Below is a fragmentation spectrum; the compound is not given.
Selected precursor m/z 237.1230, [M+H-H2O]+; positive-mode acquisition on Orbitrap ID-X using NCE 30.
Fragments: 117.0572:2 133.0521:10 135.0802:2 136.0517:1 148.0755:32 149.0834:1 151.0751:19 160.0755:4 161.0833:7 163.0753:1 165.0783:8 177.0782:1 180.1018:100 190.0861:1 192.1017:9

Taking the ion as [M+H-H2O]+, the neutral mass is 237.1230 + 17.0033 = 254.1263 Da.
Entry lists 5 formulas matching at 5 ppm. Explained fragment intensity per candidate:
C10H20F2N2OS -0.6 ppm, 0%
C12H18N2O4 -1.5 ppm, 100%
C7H19ClN6O2 +1.9 ppm, 55%
Discriminating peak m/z 117.0572: C12H18N2O4 explains as C8H7N+; C7H19ClN6O2 has no candidate.
Note: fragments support C12H18N2O4 best. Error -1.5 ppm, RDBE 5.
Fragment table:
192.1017 C11H14NO2+, loss of formamide (or NH3 + CO) (CH3NO)
180.1018 C10H14NO2+, loss of C2H3NO
165.0783 C9H11NO2+, loss of C3H6NO
161.0833 C10H11NO+, loss of C2H6NO2
151.0751 C9H11O2+, loss of C3H6N2O
148.0755 C9H10NO+, loss of C3H7NO2
133.0521 C8H7NO+, loss of C4H10NO2
Fragment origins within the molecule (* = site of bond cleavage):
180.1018 *NCC(*)c1cc(OC)ccc1OC
Matched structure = midodrine, C12H18N2O4, COc1ccc(OC)c(C(O)CNC(=O)CN)c1
